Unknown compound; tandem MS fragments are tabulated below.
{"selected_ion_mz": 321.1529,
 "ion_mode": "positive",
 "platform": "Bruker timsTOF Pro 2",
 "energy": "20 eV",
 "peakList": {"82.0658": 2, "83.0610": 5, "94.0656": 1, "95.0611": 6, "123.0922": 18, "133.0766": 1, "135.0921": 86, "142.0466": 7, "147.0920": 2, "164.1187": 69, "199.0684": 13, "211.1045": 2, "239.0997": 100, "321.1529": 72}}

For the [M+H]+ case the neutral comes to 321.1529 - 1.0073 = 320.1456 Da.
Accurate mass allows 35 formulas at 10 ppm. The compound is C16H18F2N4O (+2.4 ppm, 9 rings plus double bonds).
Working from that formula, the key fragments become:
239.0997 C12H13F2N2O+, loss of C4H6N2
199.0684 C9H9F2N2O+, loss of C7H10N2
164.1187 C9H14N3+, loss of C7H5F2NO
142.0466 C7H6F2N+, loss of C9H13N3O
135.0921 C8H11N2+, loss of C8H8F2N2O
123.0922 C7H11N2+, loss of C9H8F2N2O
83.0610 C4H7N2+, loss of C12H12F2N2O
Proposed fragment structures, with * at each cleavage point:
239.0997 *C1CCCN1CC(=O)Nc1ccc(F)cc1F
199.0684 *CN(*)CC(=O)Nc1ccc(F)cc1F
164.1187 *CN1CCCC1c1ccnn1C
135.0921 *CCCC(*)c1ccnn1C
Best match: Cn1nccc1C1CCCN1CC(=O)Nc1ccc(F)cc1F [C16H18F2N4O]
